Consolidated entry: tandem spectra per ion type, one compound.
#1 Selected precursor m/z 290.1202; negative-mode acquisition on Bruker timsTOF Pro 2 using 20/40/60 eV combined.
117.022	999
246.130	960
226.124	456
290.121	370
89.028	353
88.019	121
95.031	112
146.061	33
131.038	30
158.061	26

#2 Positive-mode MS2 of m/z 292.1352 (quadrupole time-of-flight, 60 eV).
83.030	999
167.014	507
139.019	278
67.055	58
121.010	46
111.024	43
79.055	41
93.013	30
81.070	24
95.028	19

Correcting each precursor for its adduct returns 291.1275 from 290.1202 as [M-H]-, 291.1279 from 292.1352 as [M+H]+.
Formula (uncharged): C16H18FNO3. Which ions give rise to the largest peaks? from the [M+H]+ precursor, 167.014 C8H4FO3+; 139.019 C7H4FO2+; 121.010 C7H2FO+; 111.024 C6H4FO+; 67.055 C5H7+. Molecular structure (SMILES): O=C(O)c1ccc(C(=O)NCCCC2C=CCC2)c(F)c1. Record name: 4-{[3-(cyclopent-2-en-1-yl)propyl]carbamoyl}-3-fluorobenzoic acid.
